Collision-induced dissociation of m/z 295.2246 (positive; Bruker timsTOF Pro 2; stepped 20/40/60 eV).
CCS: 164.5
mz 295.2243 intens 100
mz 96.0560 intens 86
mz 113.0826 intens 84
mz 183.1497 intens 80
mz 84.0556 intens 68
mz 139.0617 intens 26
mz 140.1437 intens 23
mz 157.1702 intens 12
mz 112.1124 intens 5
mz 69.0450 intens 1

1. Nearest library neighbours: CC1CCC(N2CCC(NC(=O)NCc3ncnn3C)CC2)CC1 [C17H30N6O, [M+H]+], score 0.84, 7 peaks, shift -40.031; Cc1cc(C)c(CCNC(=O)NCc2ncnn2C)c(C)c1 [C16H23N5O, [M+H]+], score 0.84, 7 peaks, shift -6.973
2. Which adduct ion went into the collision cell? [M+H]+
3. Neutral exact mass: 294.2168
4. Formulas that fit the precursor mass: C16H29F3O (+0.9 ppm), C14H26N6O (+1.7 ppm), C16H32F2S (-6.6 ppm), C11H30N6OS (-9.7 ppm); 10 CHNOPSFCl formulas within 10 ppm
5. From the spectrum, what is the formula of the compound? C14H26N6O
6. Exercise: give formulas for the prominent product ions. 183.1497 C10H19N2O+, 139.0617 C5H7N4O+, 113.0826 C4H9N4+, 96.0560 C4H6N3+, 84.0556 C3H6N3+
7. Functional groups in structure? tertiary amine, urea, piperidine
8. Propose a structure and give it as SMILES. CCN1CCC(CCNC(=O)NCc2ncnn2C)CC1
